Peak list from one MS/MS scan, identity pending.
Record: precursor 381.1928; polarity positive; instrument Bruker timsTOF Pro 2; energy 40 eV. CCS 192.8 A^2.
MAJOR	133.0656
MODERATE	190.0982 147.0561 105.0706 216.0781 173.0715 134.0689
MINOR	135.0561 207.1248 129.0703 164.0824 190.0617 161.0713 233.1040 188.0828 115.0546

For [M+H]+ the neutral molecule weighs 381.1928 - 1.0073 = 380.1855.
How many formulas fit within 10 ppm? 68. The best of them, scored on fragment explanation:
C14H24N10OS 0.0 ppm, 97%
C18H25FN4O4 -1.2 ppm, 100%
C21H24N4O3 +1.8 ppm, 100%
C16H25ClN8O +4.0 ppm, 97%
Coverage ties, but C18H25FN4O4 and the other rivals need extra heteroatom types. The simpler C21H24N4O3 is right (+1.8 ppm; RDBE 12).
Which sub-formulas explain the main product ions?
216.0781 C11H10N3O2+, loss of C10H15NO
190.0982 C10H12N3O+, loss of C11H13NO2
173.0715 C10H9N2O+, loss of C11H16N2O2
147.0561 C8H7N2O+, loss of C13H18N2O2
135.0561 C7H7N2O+, loss of C14H18N2O2
133.0656 C9H9O+, loss of C12H16N4O2
105.0706 C8H9+, loss of C13H16N4O3
Assign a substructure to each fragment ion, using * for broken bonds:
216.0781 *C(=O)c1cccnc1N1CCN(C(*)=O)CC1
133.0656 *C1OCCc2ccccc21
105.0706 *CCc1ccccc1*
Our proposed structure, NC(=O)c1cccnc1N1CCN(C(=O)CC2OCCc3ccccc32)CC1, matches the formula C21H24N4O3.
